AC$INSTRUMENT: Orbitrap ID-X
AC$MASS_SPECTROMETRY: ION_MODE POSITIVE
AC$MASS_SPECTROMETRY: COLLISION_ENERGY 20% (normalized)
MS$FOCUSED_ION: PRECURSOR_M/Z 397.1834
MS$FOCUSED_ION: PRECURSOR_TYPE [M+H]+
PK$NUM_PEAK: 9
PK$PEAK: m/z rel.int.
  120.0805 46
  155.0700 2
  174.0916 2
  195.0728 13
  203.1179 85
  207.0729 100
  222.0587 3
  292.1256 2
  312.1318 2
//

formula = C22H22F2N4O
smiles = Cn1cc(CNc2cccc(CN3CCCC3=O)c2)c(-c2cc(F)ccc2F)n1
